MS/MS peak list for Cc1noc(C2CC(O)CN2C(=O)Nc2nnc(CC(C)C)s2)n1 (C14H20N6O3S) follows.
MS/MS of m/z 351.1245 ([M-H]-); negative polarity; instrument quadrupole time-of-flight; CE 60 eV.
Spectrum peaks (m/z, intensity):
> 30 %: 109.041 [C5H5N2O-]
5–30 %: 66.035 [C4H4N-] 84.047 [C4H6NO-] 91.030 [C5H3N2-] 99.059 134.034 134.038
≤ 5 %: 66.037 127.053 [C5H7N2O2-] 152.046 [C6H6N3O2-]
